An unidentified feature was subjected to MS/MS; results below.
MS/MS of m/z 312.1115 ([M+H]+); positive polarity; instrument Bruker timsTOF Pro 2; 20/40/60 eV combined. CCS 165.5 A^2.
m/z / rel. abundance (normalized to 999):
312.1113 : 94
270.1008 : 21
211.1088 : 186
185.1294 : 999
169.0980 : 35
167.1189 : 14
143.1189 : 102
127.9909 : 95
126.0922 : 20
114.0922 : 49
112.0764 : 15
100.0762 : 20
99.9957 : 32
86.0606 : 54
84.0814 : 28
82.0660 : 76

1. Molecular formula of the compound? C14H18ClN3O3
2. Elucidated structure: CC(=O)N1CCOC2CCN(C(=O)c3cc(Cl)c[nH]3)CC21
